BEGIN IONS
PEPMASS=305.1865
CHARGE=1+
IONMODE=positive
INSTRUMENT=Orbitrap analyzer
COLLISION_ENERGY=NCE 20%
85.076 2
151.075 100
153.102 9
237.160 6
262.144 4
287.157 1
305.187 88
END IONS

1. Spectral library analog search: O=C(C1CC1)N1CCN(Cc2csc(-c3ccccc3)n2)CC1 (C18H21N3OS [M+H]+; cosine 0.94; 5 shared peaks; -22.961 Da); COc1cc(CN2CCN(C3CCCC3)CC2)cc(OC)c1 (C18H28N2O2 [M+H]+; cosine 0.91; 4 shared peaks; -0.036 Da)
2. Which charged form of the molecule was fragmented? [M+H]+
3. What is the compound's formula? C17H24N2O3
4. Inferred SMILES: COc1cc(CN2CCN(C(=O)C3CC3)CC2)cc(OC)c1
